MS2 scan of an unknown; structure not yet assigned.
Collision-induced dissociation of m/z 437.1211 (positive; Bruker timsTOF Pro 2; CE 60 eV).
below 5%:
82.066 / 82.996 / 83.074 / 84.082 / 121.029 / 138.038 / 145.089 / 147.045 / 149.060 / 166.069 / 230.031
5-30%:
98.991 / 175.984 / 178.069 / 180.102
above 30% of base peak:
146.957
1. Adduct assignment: [M+H]+
2. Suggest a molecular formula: C20H24N2O5S2
3. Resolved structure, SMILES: CN(CC1COc2ccccc2O1)C(=O)C1CCCN(S(=O)(=O)c2cccs2)C1
